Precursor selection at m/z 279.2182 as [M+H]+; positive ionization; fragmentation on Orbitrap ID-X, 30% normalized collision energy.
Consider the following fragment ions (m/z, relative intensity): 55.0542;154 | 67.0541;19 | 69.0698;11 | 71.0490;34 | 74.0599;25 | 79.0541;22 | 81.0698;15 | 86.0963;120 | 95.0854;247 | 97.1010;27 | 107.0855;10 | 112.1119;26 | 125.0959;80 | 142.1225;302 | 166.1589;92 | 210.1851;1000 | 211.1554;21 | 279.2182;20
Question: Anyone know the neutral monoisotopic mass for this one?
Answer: 278.2107
Question: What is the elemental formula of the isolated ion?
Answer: C15H27N4O+
Question: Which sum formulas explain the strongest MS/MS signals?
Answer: 210.1851 C13H24NO+; 142.1225 C8H16NO+; 95.0854 C7H11+
Question: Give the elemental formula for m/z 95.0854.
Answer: C7H11+
Question: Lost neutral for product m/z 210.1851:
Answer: C2H3N3
Question: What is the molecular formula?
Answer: C15H26N4O
Question: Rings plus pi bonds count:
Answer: 5
Question: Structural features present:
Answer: secondary amine
Question: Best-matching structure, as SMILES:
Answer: CC(NC1CCOC2(CCC2)C1)C(C)(C)n1cncn1
